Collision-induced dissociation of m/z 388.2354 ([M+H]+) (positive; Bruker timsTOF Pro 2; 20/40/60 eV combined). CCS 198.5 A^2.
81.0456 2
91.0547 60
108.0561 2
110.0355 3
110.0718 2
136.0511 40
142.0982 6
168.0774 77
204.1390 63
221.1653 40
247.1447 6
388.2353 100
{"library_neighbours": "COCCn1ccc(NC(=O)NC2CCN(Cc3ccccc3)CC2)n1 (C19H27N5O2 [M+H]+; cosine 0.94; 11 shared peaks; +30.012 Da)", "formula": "C20H29N5O3", "fragments": "221.1653 C13H21N2O+, 204.1390 C13H18NO+, 168.0774 C7H10N3O2+, 136.0511 C6H6N3O+, 91.0547 C7H7+", "groups": "alcohol, methoxy, tertiary amine, urea, benzene ring, piperidine, pyrazole", "smiles": "COCCn1ccc(NC(=O)NC2CN(Cc3ccccc3)CCC2CO)n1", "name": "1-[1-benzyl-4-(hydroxymethyl)piperidin-3-yl]-3-[1-(2-methoxyethyl)-1H-pyrazol-3-yl]urea"}
